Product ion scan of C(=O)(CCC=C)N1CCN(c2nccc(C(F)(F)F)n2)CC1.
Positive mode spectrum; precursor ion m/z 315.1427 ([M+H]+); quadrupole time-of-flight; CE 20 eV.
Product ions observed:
m/z:190.059; I:8; assignment:C7H7F3N3+ | m/z:216.075; I:3; assignment:C9H9F3N3+ | m/z:233.102; I:100; assignment:C9H12F3N4+ | m/z:259.081; I:2; assignment:C10H10F3N4O+ | m/z:315.144; I:65; assignment:C14H18F3N4O+
